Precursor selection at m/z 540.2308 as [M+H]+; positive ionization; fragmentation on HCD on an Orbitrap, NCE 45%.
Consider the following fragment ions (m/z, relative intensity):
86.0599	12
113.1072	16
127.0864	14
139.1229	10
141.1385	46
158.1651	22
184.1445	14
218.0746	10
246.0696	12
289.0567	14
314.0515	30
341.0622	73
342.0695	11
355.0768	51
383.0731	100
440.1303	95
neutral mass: 539.2234
precursor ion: C27H35ClN7OS+
formula: C27H34ClN7OS
smiles: n1nc(C)n2c1C(CC(=O)NCCCN1CCN(C)CC1)N=C(c1ccc(Cl)cc1)c1c-2sc(C)c1C
name: JQ-35, (S)-
